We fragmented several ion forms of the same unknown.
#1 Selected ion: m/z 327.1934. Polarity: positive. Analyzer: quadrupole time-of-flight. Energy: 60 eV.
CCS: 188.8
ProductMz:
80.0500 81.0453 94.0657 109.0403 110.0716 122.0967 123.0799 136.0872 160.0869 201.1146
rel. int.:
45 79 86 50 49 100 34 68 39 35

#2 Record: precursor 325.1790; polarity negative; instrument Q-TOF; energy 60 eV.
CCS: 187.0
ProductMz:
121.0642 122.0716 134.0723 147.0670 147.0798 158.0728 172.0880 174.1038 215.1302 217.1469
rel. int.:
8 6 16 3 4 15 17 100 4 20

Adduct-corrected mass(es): 326.1861 from 327.1934 as [M+H]+, 326.1863 from 325.1790 as [M-H]-.
- What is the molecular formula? C17H22N6O
- Determine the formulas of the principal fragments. from the [M-H]- precursor, 217.1469 C12H17N4-, 174.1038 C10H12N3-, 172.0880 C10H10N3-, 158.0728 C9H8N3-, 134.0723 C7H8N3-
- Top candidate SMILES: O=C(Cn1ccnc1)N1CC(c2nc(C3CC3)n[nH]2)C(C2CC2)C1
